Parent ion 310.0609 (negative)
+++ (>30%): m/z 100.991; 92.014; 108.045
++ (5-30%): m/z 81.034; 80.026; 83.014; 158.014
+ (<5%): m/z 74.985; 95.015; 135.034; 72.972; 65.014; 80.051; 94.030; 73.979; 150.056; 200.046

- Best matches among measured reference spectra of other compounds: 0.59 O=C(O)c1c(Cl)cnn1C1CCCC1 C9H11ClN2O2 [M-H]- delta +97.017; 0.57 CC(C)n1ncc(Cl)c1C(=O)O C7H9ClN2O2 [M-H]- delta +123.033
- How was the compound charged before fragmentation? [M-H]-
- Neutral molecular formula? C13H14ClN3O4
- Fragment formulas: 158.014 C5H5ClN3O-, 100.991 C3H2ClN2-, 95.015 C5H3O2-, 81.034 C5H5O-, 65.014 C3HN2-
- DBE: 8
- Report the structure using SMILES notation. COC(=O)c1cc(CN(C)C(=O)c2[nH]ncc2Cl)oc1C
- Instrument: Bruker timsTOF Pro 2
- Collision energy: 60 eV
- Collision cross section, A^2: 259.8
